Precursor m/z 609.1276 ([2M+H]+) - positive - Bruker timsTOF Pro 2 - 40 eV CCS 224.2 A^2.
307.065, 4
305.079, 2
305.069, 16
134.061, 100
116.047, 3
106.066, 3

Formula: C15H13ClN2O3
Rdbe: 10
Smiles: CNc1ccccc1C(=O)Nc1ccc(Cl)c(C(=O)O)c1
